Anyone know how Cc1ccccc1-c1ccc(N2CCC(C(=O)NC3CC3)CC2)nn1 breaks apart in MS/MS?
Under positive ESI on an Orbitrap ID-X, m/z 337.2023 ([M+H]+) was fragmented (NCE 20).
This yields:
High (30-100%): 337.2018
Mid (5-30%): 280.1444
Low (0-5%): 252.1495
